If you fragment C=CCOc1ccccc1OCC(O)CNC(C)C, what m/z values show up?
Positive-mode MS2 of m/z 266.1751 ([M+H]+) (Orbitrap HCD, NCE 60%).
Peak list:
m/z: 41.0385 | intensity: 54
m/z: 43.0541 | intensity: 47
m/z: 56.0493 | intensity: 469
m/z: 58.0649 | intensity: 119
m/z: 72.0805 | intensity: 999
m/z: 74.0597 | intensity: 153
m/z: 79.0538 | intensity: 29
m/z: 91.0540 | intensity: 32
m/z: 105.0696 | intensity: 69
m/z: 107.0487 | intensity: 39
m/z: 116.1065 | intensity: 50
